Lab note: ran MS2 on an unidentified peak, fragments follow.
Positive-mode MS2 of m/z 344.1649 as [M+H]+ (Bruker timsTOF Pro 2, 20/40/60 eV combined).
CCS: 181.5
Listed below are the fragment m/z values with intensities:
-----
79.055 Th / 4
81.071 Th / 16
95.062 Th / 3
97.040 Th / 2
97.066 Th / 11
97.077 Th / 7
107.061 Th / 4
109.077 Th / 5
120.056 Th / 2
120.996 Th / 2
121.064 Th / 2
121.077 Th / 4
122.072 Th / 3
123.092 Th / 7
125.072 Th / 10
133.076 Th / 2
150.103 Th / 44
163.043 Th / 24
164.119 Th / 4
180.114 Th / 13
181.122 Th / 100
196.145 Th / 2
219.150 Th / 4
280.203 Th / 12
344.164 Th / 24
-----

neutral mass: 343.1566
formula: C15H25N3O4S
groups: sulfonamide, morpholine, pyrazole
smiles: CCn1cc(C2CN(S(=O)(=O)CCC3CCCO3)CCO2)cn1
